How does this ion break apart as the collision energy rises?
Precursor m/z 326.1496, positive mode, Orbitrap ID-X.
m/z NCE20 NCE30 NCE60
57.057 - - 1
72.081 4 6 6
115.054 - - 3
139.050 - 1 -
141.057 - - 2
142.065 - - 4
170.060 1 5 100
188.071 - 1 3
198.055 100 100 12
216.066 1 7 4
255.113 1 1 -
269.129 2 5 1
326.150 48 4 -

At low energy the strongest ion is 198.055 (C12H8NO2+), but at high energy 170.060 (C11H8NO+) outgrows it.
adduct	[M+H]+
fragments	198.055 C12H8NO2+; 170.060 C11H8NO+
formula	C18H19N3O3
smiles	CC1CN(C(=O)c2cccc(Oc3ccccn3)c2)CC(=O)N1C
